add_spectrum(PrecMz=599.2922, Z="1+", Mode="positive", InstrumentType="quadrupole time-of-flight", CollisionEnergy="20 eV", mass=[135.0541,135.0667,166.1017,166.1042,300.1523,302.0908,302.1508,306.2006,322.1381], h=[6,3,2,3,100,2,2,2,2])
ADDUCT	[2M+H]+
NEUTRAL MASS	299.1434
PRECURSOR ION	C34H37F2N6O2+
FRAGMENTS	135.0541 C7H7N2O+
FORMULA	C17H18FN3O
RDBE	10
GROUPS	amide; benzene ring; pyrazole; aryl fluoride
SMILES	O=C(NC1(Cc2ccc(F)cc2)CC1)c1n[nH]c2c1CCC2
NAME	N-{1-[(4-fluorophenyl)methyl]cyclopropyl}-1H,4H,5H,6H-cyclopenta[c]pyrazole-3-carboxamide
